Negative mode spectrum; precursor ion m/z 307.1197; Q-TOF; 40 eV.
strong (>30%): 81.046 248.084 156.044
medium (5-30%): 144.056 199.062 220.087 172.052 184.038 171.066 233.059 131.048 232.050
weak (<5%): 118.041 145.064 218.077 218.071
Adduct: [M-H]-. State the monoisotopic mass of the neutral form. 308.1273. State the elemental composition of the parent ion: C17H15N4O2-. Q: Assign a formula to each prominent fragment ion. 248.084 C15H10N3O-, 199.062 C10H7N4O-, 172.052 C9H6N3O-, 144.056 C8H6N3-, 81.046 C4H5N2-. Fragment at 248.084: C15H10N3O-. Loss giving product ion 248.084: C2H5NO. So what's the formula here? C17H16N4O2. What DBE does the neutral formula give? 12. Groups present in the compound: amide, methoxy, benzene ring, pyridine, pyrazole. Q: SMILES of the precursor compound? c1ccc(C(=O)Nc2cnccc2-n2cc(C)cn2)c(OC)c1.
